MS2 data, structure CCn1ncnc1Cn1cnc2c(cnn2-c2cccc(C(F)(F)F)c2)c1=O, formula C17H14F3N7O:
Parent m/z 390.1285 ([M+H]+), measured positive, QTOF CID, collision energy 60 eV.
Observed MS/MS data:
[mz[82.0407]=100; mz[110.0717]=62 C5H8N3+; mz[281.0652]=23 C12H8F3N4O+; mz[261.0585]=13 C12H7F2N4O+; mz[264.0385]=8 C12H5F3N3O+; mz[263.0538]=7 C12H6F3N4+; mz[236.0432]=6; mz[237.0274]=6; mz[209.0316]=4; mz[241.0533]=3 C12H6FN4O+; mz[184.0370]=3; mz[254.0545]=3]
CCS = 192.2
